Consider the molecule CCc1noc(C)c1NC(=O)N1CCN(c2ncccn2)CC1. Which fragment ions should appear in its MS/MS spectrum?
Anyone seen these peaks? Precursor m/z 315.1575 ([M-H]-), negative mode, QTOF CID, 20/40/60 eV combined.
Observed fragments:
94.041 21% = C4H4N3-
98.025 28%
108.057 89% = C5H6N3-
152.059 29%
161.083 8% = C8H9N4-
163.099 100% = C8H11N4-
260.116 19%
315.158 23% = C15H19N6O2-
